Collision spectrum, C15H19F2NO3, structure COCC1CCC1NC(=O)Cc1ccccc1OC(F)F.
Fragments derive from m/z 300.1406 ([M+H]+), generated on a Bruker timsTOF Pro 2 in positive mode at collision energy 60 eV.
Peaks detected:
strong (>30%): 109.045
medium (5-30%): 107.050 83.030
weak (<5%): 91.055 89.039 84.081 79.055 77.039
CCS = 159.9
